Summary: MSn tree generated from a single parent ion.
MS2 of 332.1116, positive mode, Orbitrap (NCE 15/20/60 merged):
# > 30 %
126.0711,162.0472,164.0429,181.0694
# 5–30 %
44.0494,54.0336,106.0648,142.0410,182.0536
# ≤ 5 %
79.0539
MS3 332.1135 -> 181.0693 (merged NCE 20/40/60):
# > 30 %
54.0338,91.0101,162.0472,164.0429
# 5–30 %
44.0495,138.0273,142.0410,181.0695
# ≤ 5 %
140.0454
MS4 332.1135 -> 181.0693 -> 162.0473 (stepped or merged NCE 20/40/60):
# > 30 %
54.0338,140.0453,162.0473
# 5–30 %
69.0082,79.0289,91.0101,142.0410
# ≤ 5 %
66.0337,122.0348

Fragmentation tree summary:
C13H14F4N5O+ -(C8H6FNO)-> C5H8F3N4+
adduct: [M+H]+
formula: C13H13F4N5O
smiles: FC(F)(F)c1n[nH]c(C(C)NC(=O)Nc2cccc(C)c2F)n1
